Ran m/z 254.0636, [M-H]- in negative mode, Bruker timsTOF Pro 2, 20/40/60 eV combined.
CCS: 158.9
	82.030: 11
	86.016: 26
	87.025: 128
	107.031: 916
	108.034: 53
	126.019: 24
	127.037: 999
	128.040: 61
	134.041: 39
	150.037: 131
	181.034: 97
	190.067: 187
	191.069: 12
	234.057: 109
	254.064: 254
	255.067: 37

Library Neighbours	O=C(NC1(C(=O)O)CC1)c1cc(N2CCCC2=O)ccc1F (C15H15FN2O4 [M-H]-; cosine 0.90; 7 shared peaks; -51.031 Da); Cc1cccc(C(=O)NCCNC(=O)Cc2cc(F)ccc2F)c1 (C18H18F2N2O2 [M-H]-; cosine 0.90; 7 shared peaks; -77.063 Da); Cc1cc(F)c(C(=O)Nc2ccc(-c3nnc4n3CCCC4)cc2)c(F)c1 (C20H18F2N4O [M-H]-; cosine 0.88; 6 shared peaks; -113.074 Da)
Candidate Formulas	C12H11F2NO3 (+0.7 ppm), C9H12F3NO4 (-3.8 ppm), C7H12ClF2N5O (+4.0 ppm), C10H11ClFN5 (+8.5 ppm); 18 CHNOPSFCl formulas within 10 ppm
Formula	C12H11F2NO3
Fragments	234.057 C12H9FNO3-, 190.067 C11H9FNO-, 134.041 C8H5FN-, 127.037 C7H5F2-, 87.025 C7H3-
Smiles	Cc1cc(F)c(C(=O)NC2(C(=O)O)CC2)cc1F
